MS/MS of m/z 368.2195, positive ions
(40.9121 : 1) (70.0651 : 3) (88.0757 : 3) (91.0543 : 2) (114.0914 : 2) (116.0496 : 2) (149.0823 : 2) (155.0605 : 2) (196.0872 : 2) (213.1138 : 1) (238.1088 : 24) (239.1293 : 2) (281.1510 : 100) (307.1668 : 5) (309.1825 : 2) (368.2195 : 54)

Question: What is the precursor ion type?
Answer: [M+H]+
Question: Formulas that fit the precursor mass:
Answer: C19H25N7O (+0.4 ppm), C17H34ClNO5 (-0.9 ppm), C24H27F2N (+2.9 ppm), C18H29N3O5 (+4.1 ppm); 20 CHNOPSFCl formulas within 5 ppm
Question: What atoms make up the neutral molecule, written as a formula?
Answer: C19H25N7O
Question: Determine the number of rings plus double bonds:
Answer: 11
Question: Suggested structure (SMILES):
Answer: Cc1ccccc1Nc1nc(N2CCN(CCO)CC2)nc2c1cnn2C
Question: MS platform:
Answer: Orbitrap ID-X
Question: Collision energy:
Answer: NCE 20/30/45/60 merged
